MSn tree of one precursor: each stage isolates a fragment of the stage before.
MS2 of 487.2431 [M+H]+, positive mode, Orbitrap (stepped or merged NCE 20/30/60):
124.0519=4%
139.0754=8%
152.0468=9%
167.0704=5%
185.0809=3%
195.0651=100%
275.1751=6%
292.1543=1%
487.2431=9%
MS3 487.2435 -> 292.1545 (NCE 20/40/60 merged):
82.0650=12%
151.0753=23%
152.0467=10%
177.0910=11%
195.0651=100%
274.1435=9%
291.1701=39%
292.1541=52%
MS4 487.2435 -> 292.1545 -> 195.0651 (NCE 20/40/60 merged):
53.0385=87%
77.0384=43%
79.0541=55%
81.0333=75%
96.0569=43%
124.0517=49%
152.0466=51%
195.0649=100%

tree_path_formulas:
C26H35N2O7+ -(C10H13NO3)-> C16H22NO4+ -(C6H11N)-> C10H11O4+
1. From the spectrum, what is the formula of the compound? C26H34N2O7
2. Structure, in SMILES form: c1(OC)cc(C(=O)N2CCC(C)(C(=O)NCc3cc(OC)cc(OC)c3)CC2)cc(OC)c1OC
3. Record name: N-[(3,5-DIMETHOXYPHENYL)METHYL]-4-METHYL-1-(3,4,5-TRIMETHOXYBENZOYL)PIPERIDINE-4-CARBOXAMIDE
